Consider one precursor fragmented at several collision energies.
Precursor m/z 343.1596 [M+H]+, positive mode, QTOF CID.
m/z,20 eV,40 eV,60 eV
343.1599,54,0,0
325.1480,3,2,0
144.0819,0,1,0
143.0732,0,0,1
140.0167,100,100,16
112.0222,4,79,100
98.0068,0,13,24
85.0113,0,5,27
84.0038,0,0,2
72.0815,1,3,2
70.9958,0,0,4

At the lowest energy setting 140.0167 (C6H6NOS+) is the base peak; at the highest, 112.0222 (C5H6NS+) is.
Question: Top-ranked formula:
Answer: C18H22N4OS
Question: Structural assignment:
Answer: c1c(NC(=O)CCc2cscn2)ccc2ccn(CCN(C)C)c12
